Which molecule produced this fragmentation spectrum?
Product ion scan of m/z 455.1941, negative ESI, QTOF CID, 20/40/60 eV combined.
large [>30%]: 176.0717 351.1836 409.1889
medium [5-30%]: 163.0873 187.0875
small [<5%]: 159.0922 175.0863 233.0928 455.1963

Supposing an [M+HCOO]- ion, M works out to 455.1941 - 44.9982 = 410.1959 Da.
Elemental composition C22H26N4O4 (+1.2 ppm, RDBE 12), picked from 103 formulas within 10 ppm.
Subformula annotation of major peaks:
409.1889 C22H25N4O4-, loss of formic acid from the adduct (CH2O2)
351.1836 C20H23N4O2-, loss of C3H4O4
233.0928 C12H13N2O3-, loss of C11H14N2O3
187.0875 C11H11N2O-, loss of C12H16N2O5
176.0717 C10H10NO2-, loss of C13H17N3O4
163.0873 C9H11N2O-, loss of C14H16N2O5
Answer: C22H26N4O4, O=C(COc1cccc(N2CCCC2=O)c1)NCc1ccc(N2CCOCC2)nc1
